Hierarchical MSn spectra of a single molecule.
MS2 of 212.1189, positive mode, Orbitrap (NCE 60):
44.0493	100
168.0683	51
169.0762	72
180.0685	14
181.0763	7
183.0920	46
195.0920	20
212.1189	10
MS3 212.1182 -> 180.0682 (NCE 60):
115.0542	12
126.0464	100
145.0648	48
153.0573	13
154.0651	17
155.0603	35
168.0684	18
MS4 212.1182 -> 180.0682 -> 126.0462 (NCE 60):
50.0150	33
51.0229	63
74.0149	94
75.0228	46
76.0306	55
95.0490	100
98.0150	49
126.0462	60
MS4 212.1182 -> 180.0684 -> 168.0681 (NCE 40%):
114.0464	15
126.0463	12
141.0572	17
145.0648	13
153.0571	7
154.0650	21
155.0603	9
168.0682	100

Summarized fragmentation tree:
C13H14N3+ -(CH6N)-> C12H8N2+ -(C2H2N2)-> C10H6+
C13H14N3+ -(CH6N)-> C12H8N2+ -(C)-> C11H8N2+
1. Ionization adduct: [M+H]+
2. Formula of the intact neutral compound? C13H13N3
3. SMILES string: c1cnc2cc3c(cc2n1)C1CNCC3C1
4. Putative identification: Varenicline
